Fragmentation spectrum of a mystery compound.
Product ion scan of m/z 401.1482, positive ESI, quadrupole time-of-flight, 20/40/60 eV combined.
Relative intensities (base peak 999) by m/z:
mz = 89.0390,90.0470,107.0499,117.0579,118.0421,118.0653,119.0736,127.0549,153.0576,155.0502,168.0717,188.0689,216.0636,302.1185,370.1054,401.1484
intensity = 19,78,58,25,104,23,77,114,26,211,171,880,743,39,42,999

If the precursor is [M+H]+, then M = 401.1482 - 1.0073 = 400.1409 Da.
Accurate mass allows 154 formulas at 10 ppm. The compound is C22H19F3N2O2 (+2.7 ppm, 13 rings plus double bonds).
Which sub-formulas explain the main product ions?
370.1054 C21H15F3NO2+, loss of methylamine (CH5N)
302.1185 C20H16NO2+, loss of C2H4F3N
216.0636 C10H9F3NO+, loss of C12H11NO
188.0689 C9H9F3N+, loss of C13H11NO2
90.0470 C7H6+, loss of C15H14F3N2O2
Proposed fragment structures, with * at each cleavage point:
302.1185 *C(=O)c1ccc(CN(C)C(=O)c2ccc3ccccc3c2)cc1
216.0636 *Cc1ccc(C(=O)NCC(F)(F)F)cc1
90.0470 *Cc1ccc(*)cc1
The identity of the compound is c1(CN(C)C(=O)c2ccc3ccccc3c2)ccc(C(=O)NCC(F)(F)F)cc1, formula C22H19F3N2O2.
